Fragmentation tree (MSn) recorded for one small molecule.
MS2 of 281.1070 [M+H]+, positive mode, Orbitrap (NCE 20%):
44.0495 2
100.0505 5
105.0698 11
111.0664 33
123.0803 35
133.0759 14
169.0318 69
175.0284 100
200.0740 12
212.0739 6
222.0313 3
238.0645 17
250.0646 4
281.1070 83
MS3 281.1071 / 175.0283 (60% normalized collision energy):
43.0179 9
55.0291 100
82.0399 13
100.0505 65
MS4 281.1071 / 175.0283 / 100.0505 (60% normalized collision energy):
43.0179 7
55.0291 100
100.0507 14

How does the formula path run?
C12H17N4O2S+, minus C8H10 gives C4H7N4O2S+
FORMULA: C12H16N4O2S
SMILES: Cc1ccc(S(=O)(=O)N(C)Cc2ncn[nH]2)c(C)c1
